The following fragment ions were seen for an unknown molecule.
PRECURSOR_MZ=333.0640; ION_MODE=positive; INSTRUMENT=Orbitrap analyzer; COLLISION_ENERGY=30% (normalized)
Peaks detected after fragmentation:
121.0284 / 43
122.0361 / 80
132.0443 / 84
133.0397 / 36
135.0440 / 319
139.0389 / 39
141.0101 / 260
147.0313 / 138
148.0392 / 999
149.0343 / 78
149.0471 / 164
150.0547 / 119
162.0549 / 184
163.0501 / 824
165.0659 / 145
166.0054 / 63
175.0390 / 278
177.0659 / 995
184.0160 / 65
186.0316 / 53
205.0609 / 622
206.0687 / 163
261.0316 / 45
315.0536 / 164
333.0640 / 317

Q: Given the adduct [M+H]+, what is the neutral mass? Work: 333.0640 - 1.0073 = 332.0567 Da.
Of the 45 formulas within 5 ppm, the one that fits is C16H13ClN2O4 (+1.0 ppm, RDBE 11).
Explained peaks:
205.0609 C10H9N2O3+, loss of C6H5ClO
177.0659 C9H9N2O2+, loss of C7H5ClO2
163.0501 C8H7N2O2+, loss of C8H7ClO2
162.0549 C9H8NO2+, loss of C7H6ClNO2
148.0392 C8H6NO2+, loss of C8H8ClNO2
141.0101 C7H6ClO+, loss of C9H8N2O3
135.0440 C8H7O2+, loss of C8H7ClN2O2
Fragment-to-structure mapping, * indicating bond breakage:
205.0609 *CC(=O)NN=Cc1ccc2c(c1)OCO2
177.0659 *C=NNC(=O)COc1cccc(*)c1
163.0501 *NN=Cc1ccc2c(c1)OCO2
148.0392 *N=Cc1ccc2c(c1)OCO2
Conclusion: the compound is N(=Cc1ccc2c(c1)OCO2)NC(=O)COc1cccc(Cl)c1, formula C16H13ClN2O4.
Isomers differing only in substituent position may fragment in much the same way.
